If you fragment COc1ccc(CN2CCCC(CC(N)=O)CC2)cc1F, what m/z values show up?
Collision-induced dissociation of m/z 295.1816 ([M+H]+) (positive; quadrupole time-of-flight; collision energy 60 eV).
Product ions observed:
mz | 139.0565 | 124.0332 | 109.0457 | 105.0344 | 96.0378 | 95.0299 | 91.0549 | 77.0394
int | 100 | 11 | 11 | 23 | 26 | 3 | 6 | 31
